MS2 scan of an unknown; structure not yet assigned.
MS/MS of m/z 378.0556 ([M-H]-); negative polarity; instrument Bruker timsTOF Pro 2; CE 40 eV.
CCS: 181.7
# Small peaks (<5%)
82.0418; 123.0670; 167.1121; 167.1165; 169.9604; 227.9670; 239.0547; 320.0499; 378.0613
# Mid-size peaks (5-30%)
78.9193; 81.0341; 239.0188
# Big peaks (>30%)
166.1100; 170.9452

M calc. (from [M-H]-): 378.0556 + 1.0073 = 379.0629 Da
Allowing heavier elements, C15H18BrN5O2 fits at -4.0 ppm (RDBE 9).
Candidate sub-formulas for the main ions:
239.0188 C10H12BrN2-, loss of C5H5N3O2
170.9452 C6H4BrO-, loss of C9H13N5O
166.1100 C7H12N5-, loss of C8H5BrO2
81.0341 C5H5O-, loss of C10H12BrN5O
78.9193 Br-, loss of C15H17N5O2; bromide
Cleaved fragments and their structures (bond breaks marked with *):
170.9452 *Oc1ccc(Br)cc1
166.1100 *N1CCN(Cc2nc[nH]n2)CC1
The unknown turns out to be 2-(4-bromophenoxy)-1-{4-[(1H-1,2,4-triazol-3-yl)methyl]piperazin-1-yl}ethan-1-one; its formula is C15H18BrN5O2 and its SMILES is O=C(COc1ccc(Br)cc1)N1CCN(Cc2nc[nH]n2)CC1.
